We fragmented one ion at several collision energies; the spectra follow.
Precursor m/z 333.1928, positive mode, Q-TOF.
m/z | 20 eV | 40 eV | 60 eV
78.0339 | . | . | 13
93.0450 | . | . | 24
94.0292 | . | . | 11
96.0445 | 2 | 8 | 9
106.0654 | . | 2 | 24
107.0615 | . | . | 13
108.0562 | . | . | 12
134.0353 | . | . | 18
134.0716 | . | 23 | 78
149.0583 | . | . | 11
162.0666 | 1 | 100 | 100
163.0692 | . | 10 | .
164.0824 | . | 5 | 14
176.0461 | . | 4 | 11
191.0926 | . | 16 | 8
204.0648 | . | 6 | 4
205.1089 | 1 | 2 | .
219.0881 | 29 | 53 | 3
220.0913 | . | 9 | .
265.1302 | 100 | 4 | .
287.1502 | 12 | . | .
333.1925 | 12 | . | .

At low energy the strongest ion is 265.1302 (C12H17N4O3+), but at high energy 162.0666 (C8H8N3O+) outgrows it.
Q: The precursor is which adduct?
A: [M+H]+
Q: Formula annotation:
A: C17H24N4O3
Q: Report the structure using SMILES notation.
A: C(C)OC(=O)c1c(C)nn2c(=O)cc(CN(C)C(C)C3CC3)[nH]c12
